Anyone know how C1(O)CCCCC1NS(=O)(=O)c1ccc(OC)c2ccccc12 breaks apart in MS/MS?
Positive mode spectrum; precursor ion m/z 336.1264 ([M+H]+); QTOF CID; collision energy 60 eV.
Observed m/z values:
77.039 103 C6H5+
79.055 487 C6H7+
81.070 999 C6H9+
98.097 571 C6H12N+
114.046 56 C9H6+
127.054 66 C10H7+
142.041 81 C10H6O+
145.067 45
Ion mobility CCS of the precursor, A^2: 180.8
